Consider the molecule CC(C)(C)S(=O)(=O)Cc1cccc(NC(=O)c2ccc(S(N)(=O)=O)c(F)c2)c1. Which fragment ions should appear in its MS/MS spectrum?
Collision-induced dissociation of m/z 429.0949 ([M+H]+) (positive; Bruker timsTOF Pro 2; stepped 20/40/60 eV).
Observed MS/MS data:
Peak: 111.024 / 3; Peak: 121.076 / 15; Peak: 123.024 / 3 [C7H4FO+]; Peak: 132.045 / 8; Peak: 138.035 / 8 [C7H5FNO+]; Peak: 139.019 / 19; Peak: 156.976 / 4 [C6H2FO2S+]; Peak: 201.998 / 100 [C7H5FNO3S+];
Peak: 203.995 / 6; Peak: 226.067 / 3 [C14H9FNO+]; Peak: 307.055 / 19 [C14H12FN2O3S+]; Peak: 308.062 / 15; Peak: 355.022 / 37 [C14H12FN2O4S2+]; Peak: 357.019 / 4; Peak: 373.032 / 32 [C14H14FN2O5S2+]; Peak: 375.031 / 5
Collision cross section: 204.2
